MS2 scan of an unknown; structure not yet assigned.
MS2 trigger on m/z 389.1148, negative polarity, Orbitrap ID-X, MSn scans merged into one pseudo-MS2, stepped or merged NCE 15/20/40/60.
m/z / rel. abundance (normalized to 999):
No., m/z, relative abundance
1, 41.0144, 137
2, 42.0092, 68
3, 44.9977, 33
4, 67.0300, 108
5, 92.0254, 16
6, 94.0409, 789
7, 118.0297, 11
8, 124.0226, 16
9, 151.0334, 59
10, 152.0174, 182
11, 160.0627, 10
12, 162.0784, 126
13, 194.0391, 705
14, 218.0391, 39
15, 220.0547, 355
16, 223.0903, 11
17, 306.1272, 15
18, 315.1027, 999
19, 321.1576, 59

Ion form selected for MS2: [M+HCOO]-
Any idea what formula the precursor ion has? C15H17N8O3S-
Which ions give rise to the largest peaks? 152.0174 C7H6NOS-, 94.0409 C4H4N3-, 67.0300 C3H3N2-
Neutral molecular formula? C14H16N8OS
In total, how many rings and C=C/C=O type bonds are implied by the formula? 11
Does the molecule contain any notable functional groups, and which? amide; thiophene; pyrimidine
Which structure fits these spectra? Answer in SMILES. Cc1sc(-n2cnnn2)c(C(=O)NCCNc2ncccn2)c1C
